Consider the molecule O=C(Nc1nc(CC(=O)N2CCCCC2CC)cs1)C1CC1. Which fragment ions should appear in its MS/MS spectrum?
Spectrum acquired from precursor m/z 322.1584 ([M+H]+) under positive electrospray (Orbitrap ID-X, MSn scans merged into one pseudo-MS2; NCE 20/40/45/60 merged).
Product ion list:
44.979 : 0.03; 55.054 : 0.18; 69.033 : 0.32; 69.070 : 0.03; 70.995 : 0.03; 97.101 : 0.07; 112.112 : 0.03; 113.017 : 0.24; 114.128 : 0.52; 115.032 : 0.03; 140.107 : 0.20; 141.012 : 0.03; 181.043 : 0.18; 254.132 : 0.23; 322.159 : 1.00
